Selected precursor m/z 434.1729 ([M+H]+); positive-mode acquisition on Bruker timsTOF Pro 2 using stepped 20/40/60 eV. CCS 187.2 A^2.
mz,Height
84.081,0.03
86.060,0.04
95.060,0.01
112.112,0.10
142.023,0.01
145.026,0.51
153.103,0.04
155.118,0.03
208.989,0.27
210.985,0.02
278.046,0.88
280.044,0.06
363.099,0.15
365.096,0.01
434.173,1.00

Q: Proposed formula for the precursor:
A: C19H27F3N3O3S+
Q: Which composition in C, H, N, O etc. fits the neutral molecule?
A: C19H26F3N3O3S
Q: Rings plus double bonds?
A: 7
Q: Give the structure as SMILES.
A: CC(CN1CCCC1)NC(=O)C1CCCN1S(=O)(=O)c1ccccc1C(F)(F)F
